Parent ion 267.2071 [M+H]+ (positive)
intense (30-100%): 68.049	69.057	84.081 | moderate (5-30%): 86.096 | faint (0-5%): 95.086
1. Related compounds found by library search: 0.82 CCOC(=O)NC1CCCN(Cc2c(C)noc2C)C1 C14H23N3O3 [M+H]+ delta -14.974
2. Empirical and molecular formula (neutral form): C15H26N2O2
3. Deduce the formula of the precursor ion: C15H27N2O2+
4. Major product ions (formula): 86.096 C5H12N+; 84.081 C5H10N+; 69.057 C4H7N+; 68.049 C4H6N+
5. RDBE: 4
6. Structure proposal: CN(C)C1(C(=O)N2CCOC3(CCCCC3)C2)CC1
7. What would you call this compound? N,N-dimethyl-1-{1-oxa-4-azaspiro[5.5]undecane-4-carbonyl}cyclopropan-1-amine
8. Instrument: Bruker timsTOF Pro 2
9. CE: 60 eV
10. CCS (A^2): 164.8
